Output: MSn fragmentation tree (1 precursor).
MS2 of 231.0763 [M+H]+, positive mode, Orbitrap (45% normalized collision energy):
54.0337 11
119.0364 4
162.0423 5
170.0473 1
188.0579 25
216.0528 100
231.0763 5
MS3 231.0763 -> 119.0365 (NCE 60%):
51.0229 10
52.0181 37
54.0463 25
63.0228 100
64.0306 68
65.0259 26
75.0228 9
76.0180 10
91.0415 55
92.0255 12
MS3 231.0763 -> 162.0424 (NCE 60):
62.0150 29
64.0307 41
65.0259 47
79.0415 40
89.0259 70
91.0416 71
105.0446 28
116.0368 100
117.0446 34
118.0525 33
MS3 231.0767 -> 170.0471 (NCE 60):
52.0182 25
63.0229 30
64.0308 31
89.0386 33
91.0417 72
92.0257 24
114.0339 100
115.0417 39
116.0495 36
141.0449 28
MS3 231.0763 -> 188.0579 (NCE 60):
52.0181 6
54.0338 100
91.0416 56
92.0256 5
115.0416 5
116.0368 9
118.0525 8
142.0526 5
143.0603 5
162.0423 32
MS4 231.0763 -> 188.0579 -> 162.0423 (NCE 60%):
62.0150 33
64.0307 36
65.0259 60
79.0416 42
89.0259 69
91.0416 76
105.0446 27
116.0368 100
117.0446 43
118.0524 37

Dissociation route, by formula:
C12H11N2O3+ -(C2H5O2)-> C10H6N2O+
C12H11N2O3+ -(C2H3O)-> C10H8N2O2+ -(C2H2)-> C8H6N2O2+
1. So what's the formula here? C12H10N2O3
2. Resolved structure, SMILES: c1cccc(-c2ncc(C(=O)O)cn2)c1OC
